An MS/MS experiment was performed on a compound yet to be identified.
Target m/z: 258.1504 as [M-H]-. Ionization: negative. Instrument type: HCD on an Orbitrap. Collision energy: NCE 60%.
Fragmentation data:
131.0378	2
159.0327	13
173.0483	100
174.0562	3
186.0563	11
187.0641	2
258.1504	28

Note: [M-H]- assumed; M = 258.1504 + 1.0073 = 259.1577 Da.
4 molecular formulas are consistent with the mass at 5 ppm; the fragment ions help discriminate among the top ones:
C9H21N7S -0.9 ppm, 0%
C16H21NO2 +1.7 ppm, 100%
C6H19F2N7O2 +3.3 ppm, 2%
Assigned: C16H21NO2; ppm error +1.7; rings + double bonds 7.
Proposed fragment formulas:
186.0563 C11H8NO2-, loss of C5H12
173.0483 C10H7NO2-, loss of C6H13
159.0327 C9H5NO2-, loss of C7H15
Substructure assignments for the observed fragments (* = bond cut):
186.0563 *CCc1[nH]c2ccccc2c(=O)c1O
173.0483 *Cc1[nH]c2ccccc2c(=O)c1O
159.0327 *c1[nH]c2ccccc2c(=O)c1O
Chemical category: Quinolines and derivatives
The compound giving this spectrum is 2-HEPTYL-3-HYDROXY-4-QUINOLONE, C16H21NO2, SMILES CCCCCCCc1[nH]c2ccccc2c(=O)c1O.
A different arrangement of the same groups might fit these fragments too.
